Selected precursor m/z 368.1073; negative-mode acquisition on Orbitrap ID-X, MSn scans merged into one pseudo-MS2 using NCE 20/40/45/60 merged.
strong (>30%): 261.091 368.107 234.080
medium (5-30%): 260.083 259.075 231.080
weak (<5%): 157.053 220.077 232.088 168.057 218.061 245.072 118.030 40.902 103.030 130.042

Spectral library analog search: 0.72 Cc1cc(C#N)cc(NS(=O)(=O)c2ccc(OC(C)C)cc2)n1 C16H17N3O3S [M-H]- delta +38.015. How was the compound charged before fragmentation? [M-H]-. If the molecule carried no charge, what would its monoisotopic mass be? 369.1147. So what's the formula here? C19H19N3O3S. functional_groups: sulfonamide, benzene ring, pyridine. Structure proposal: CCCOc1ccc(S(=O)(=O)Nc2cccc(-c3cccnc3)n2)cc1.
